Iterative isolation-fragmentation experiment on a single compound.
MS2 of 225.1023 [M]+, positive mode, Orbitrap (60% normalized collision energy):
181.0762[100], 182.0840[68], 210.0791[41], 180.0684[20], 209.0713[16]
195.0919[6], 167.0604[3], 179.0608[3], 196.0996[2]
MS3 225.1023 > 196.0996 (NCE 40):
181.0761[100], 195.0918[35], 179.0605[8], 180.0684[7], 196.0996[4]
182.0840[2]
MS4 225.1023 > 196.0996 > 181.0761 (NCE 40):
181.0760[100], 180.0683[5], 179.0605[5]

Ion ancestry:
C14H13N2O+ -(CHO)-> C13H12N2+ -(CH3)-> C12H9N2+
1. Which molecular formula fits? C14H13N2O+
2. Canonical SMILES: COc1cccc2c1nc1ccccc1[n+]2C
3. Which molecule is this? 1-methoxy-5-methylphenazin-5-ium
